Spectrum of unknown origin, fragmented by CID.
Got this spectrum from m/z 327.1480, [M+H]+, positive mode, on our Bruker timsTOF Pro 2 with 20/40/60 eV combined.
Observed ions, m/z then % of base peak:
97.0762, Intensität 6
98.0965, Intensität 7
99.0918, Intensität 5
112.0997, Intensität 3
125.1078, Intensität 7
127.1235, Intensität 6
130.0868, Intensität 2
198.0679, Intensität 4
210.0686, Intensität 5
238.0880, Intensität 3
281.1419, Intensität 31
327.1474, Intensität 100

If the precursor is [M+H]+, then M = 327.1480 - 1.0073 = 326.1407 Da.
Of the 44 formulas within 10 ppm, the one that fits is C16H23ClN2O3 (+3.1 ppm, RDBE 6).
Fragment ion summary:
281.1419 C15H22ClN2O+, loss of formic acid (or H2O + CO) (CH2O2)
210.0686 C11H13ClNO+, loss of C5H11NO2
127.1235 C7H15N2+, loss of C9H9ClO3
125.1078 C7H13N2+, loss of C9H11ClO3
99.0918 C5H11N2+, loss of C11H13ClO3
98.0965 C6H12N+, loss of C10H12ClNO3
97.0762 C5H9N2+, loss of C11H15ClO3
Fragment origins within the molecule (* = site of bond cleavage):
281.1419 *C(CC)N1CCN(CCOc2ccccc2Cl)CC1
127.1235 *C(CC)N1CCN(*)CC1
125.1078 *C(CC)N1CCN(*)CC1
99.0918 *CN1CCN(*)CC1
The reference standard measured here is 2-{4-[2-(2-chlorophenoxy)ethyl]piperazin-1-yl}butanoic acid, C16H23ClN2O3, CCC(C(=O)O)N1CCN(CCOc2ccccc2Cl)CC1.
